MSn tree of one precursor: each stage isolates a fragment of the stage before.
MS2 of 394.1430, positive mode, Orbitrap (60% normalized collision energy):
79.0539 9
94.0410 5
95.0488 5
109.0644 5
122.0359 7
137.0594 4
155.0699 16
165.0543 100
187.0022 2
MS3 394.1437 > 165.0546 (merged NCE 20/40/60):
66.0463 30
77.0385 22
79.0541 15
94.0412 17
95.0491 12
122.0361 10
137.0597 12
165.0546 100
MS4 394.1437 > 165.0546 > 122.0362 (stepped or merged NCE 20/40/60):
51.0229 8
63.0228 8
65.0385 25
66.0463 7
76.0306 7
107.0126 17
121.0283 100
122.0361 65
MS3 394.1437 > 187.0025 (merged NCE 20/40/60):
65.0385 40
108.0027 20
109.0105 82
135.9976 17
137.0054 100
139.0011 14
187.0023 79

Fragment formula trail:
C18H24N3O5S+ -(C9H15N3O2S)-> C9H9O3+ -(C2H3O)-> C7H6O2+
{"adduct": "[M+H]+", "formula": "C18H23N3O5S", "smiles": "C1(S(=O)(=O)c2nccn2C)CCN(C(=O)c2ccc(OC)c(OC)c2)CC1"}
